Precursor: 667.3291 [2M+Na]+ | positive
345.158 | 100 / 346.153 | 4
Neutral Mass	322.1693
Formula	C17H23FN2O3
Instrument	Bruker timsTOF Pro 2
Collision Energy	20 eV
Ccs	241.0
